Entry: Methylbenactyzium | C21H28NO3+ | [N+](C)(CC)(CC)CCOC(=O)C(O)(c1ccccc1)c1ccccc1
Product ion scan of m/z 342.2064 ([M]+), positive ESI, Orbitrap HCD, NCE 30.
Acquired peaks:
msms:
  - mz: 45.033
    intensity: 2
    assignment: "C2H5O+"
  - mz: 73.028
    intensity: 100
    assignment: "C3H5O2+"
  - mz: 105.033
    intensity: 14
    assignment: "C7H5O+"
  - mz: 132.138
    intensity: 31
    assignment: "C7H18NO+"
  - mz: 183.080
    intensity: 9
    assignment: "C13H11O+"
  - mz: 342.206
    intensity: 12
    assignment: "C21H28NO3+"
